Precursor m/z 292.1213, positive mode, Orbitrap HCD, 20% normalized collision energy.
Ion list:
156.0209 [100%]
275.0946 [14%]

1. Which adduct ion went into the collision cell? [M+H]+
2. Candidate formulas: C8H17F4N5S (-0.2 ppm), C15H18ClN3O (+0.6 ppm), C14H18N3O2P (+1.2 ppm), C11H19FN3O3P (-2.7 ppm), C13H22FNOS2 (+4.6 ppm); 13 CHNOPSFCl formulas within 5 ppm
3. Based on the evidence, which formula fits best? C15H18ClN3O
4. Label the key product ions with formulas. 275.0946 C15H16ClN2O+, 156.0209 C7H7ClNO+
5. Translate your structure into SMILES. CCn1cc(Cl)cc1C(=O)NCC(N)c1ccccc1
